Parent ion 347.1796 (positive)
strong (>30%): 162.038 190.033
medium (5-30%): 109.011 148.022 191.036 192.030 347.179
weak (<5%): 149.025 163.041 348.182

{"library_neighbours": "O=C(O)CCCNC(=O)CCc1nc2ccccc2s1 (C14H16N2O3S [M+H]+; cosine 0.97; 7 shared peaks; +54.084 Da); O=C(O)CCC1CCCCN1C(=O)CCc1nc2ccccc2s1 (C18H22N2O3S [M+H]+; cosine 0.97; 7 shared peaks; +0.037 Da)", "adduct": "[M+H]+", "candidate_formulas": "C19H26N2O2S (+2.4 ppm), C16H25ClF2N4 (-3.6 ppm), C12H26F3N4O2P (-6.4 ppm), C20H27O3P (+7.3 ppm); 56 CHNOPSFCl formulas within 10 ppm", "formula": "C19H26N2O2S", "fragments": "190.033 C10H8NOS+; 162.038 C9H8NS+; 148.022 C8H6NS+", "groups": "amide; benzene ring; piperidine; thiazole", "smiles": "O=C(CCc1nc2ccccc2s1)N1CCC(OCC(C)C)CC1", "instrument": "Bruker timsTOF Pro 2", "collision_energy": "stepped 20/40/60 eV", "ccs": "190.7"}
